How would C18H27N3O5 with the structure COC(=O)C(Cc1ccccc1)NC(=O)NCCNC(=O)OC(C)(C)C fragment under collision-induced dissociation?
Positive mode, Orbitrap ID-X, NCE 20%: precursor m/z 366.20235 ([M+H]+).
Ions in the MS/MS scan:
Strong [above 30% of base peak]: 61.07598 [C2H9N2+], 180.10200 [C10H14NO2+], 266.14990 [C13H20N3O3+]. Medium [5-30%]: 44.04951 [C2H6N+], 120.08091 [C8H10N+], 249.12321 [C13H17N2O3+]. Weak [below 5%]: 234.12381 [C12H16N3O2+].
